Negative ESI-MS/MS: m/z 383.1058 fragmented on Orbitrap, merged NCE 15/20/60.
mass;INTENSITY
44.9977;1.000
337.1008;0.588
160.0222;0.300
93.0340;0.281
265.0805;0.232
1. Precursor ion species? [M+HCOO]-
2. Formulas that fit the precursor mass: C14H18F4N2OS (0.0 ppm), C13H20ClF5O2 (+1.2 ppm), C19H18N2O2S (-3.8 ppm); 41 CHNOPSFCl formulas within 5 ppm
3. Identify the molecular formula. C19H18N2O2S
4. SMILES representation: CC(Oc1ccccc1)C(=O)NCc1ccnc(-c2ccsc2)c1
